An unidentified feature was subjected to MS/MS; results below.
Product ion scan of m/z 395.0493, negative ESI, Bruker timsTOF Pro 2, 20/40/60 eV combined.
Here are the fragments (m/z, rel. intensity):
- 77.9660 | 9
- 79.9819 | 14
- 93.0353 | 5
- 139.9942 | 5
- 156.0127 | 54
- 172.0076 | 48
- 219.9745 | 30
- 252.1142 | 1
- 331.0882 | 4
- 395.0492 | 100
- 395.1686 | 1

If [M-H]- is correct, the neutral compound is 395.0493 + 1.0073 = 396.0566 Da.
The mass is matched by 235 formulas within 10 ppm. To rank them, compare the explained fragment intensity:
C10H19F2N2O8PS -0.5 ppm, 100%
C15H16N4O5S2 +0.9 ppm, 100%
C19H16F3O2PS +1.3 ppm, 100%
C16H17F4O3PS -1.6 ppm, 100%
Fragment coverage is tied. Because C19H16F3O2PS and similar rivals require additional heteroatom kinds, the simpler C15H16N4O5S2 is chosen (+0.9 ppm; RDBE 10).
Key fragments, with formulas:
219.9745 C6H6NO4S2-, loss of C9H9N3O
156.0127 C6H6NO2S-, loss of C9H9N3O3S
79.9819 H2NO2S-, loss of C15H13N3O3S
77.9660 NO2S-, loss of C15H15N3O3S
Interpreted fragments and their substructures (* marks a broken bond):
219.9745 *S(=O)(=O)c1ccc(S(N)(=O)=O)cc1
156.0127 *c1ccc(S(N)(=O)=O)cc1
79.9819 *S(N)(=O)=O
77.9660 *S(N)(=O)=O
The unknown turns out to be N1-[4-methyl-3-(5-methylfuran-2-yl)-1H-pyrazol-5-yl]benzene-1,4-disulfonamide; its formula is C15H16N4O5S2 and its SMILES is Cc1ccc(-c2n[nH]c(NS(=O)(=O)c3ccc(S(N)(=O)=O)cc3)c2C)o1.
